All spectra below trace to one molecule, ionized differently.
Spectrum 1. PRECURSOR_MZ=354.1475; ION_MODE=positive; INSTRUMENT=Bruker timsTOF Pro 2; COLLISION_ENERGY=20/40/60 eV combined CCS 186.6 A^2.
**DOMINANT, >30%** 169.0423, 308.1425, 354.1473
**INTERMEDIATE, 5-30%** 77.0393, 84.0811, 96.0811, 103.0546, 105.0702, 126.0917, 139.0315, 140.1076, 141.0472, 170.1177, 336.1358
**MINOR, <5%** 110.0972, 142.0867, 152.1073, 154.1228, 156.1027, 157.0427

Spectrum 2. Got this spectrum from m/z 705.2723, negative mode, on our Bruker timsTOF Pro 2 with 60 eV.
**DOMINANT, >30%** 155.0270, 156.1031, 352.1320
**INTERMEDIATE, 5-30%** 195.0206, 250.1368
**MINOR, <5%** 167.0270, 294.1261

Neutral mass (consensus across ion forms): 353.1402 from 354.1475 as [M+H]+; 353.1398 from 705.2723 as [2M-H]-
1. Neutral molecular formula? C18H24ClNO4
2. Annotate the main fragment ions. from the [M+H]+ precursor, 308.1425 C17H23ClNO2+; 169.0423 C9H10ClO+; 140.1076 C8H14NO+; 139.0315 C8H8Cl+; 126.0917 C7H12NO+
3. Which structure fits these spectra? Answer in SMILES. Cc1cc(OCC(=O)N2CCCC(CCC(=O)O)C2)cc(C)c1Cl
4. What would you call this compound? 3-{1-[2-(4-chloro-3,5-dimethylphenoxy)acetyl]piperidin-3-yl}propanoic acid
